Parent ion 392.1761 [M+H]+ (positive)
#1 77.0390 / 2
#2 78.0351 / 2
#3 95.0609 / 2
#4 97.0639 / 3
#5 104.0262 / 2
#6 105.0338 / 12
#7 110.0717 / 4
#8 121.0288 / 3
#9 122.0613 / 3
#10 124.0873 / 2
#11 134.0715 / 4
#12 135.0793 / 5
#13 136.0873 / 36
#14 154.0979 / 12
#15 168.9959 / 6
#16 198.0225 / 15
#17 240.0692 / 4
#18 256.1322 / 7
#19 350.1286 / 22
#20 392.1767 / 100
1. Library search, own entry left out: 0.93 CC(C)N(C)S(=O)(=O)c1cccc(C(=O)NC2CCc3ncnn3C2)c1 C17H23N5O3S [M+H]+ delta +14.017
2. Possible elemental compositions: C18H25N5O3S (+2.6 ppm), C10H29N7O5S2 (+4.3 ppm), C18H28ClF2N3S (+7.1 ppm); 98 CHNOPSFCl formulas within 10 ppm
3. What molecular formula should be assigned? C18H25N5O3S
4. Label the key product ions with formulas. 350.1286 C15H20N5O3S+; 198.0225 C8H8NO3S+; 168.9959 C7H5O3S+; 136.0873 C7H10N3+; 105.0338 C7H5O+
5. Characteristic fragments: 105.0338 = benzoyl; 77.0390 = phenyl
6. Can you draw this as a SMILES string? C1Cc2nc(C)nn2CC1NC(=O)c1cccc(S(=O)(=O)N(C)C(C)C)c1
7. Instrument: Bruker timsTOF Pro 2
8. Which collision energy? 20/40/60 eV combined
9. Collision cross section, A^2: 192.5
